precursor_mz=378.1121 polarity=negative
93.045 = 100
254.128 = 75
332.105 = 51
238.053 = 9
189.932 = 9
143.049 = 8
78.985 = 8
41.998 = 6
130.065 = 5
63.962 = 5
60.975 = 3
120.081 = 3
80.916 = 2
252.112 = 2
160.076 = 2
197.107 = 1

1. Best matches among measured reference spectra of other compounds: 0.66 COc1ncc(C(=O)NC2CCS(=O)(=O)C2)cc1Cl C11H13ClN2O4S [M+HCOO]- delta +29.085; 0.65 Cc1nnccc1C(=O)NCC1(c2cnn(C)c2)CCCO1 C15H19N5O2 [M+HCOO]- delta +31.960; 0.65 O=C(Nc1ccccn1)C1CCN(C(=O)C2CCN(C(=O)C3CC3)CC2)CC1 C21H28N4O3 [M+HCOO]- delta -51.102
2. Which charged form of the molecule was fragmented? [M+HCOO]-
3. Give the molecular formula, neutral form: C16H19N3O3S
4. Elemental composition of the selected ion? C17H20N3O5S-
5. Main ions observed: 332.105 C16H18N3O3S-, 254.128 C15H16N3O-, 93.045 C5H5N2-
6. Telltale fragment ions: 41.998 = cyanate
7. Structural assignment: Cc1ccc(C)c(N(CC(=O)Nc2cccnc2)S(C)(=O)=O)c1
8. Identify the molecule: 2-[2,5-dimethyl(methylsulfonyl)anilino]-N-(3-pyridinyl)acetamide
9. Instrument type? Orbitrap ID-X
10. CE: NCE 15/20/60 merged
